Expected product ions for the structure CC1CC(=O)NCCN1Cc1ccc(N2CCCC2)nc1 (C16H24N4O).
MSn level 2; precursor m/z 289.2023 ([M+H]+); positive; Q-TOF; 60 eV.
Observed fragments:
MZ = 77.0391 78.0344 92.0503 99.0922 106.0656 107.0624 118.0656 119.0633 132.0686 132.0817 133.0763 134.0968 147.0921 149.1078 160.1003 161.1077
intensity = 7 7 12 8 87 38 14 19 9 6 89 16 17 14 7 100
Collision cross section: 174.0
